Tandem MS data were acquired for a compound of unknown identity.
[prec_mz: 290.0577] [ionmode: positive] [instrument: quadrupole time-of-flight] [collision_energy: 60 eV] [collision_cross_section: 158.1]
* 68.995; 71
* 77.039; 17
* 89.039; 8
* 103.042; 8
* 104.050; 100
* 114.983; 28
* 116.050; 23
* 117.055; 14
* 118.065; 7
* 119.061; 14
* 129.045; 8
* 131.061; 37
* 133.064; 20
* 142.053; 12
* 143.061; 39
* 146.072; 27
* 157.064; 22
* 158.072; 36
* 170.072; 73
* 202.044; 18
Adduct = [M+H]+
Formula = C11H10F3N3OS
Smiles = c1(NC(=O)CSC(F)(F)F)ccc(C)c2cn[nH]c12
